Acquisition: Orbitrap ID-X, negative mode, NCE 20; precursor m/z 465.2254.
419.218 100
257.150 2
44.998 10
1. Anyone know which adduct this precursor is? [M+HCOO]-
2. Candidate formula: C23H28N6O2
3. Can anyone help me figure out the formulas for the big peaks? 419.218 C23H27N6O2-
4. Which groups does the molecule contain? amide, methoxy, benzene ring, piperidine, pyrazole, pyrimidine
5. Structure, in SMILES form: COc1ccc(CCC(=O)Nc2cnn(-c3ncncc3N3CCC(C)CC3)c2)cc1
6. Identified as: 3-(4-METHOXYPHENYL)-N-{1-[5-(4-METHYLPIPERIDIN-1-YL)PYRIMIDIN-4-YL]-1H-PYRAZOL-4-YL}PROPANAMIDE
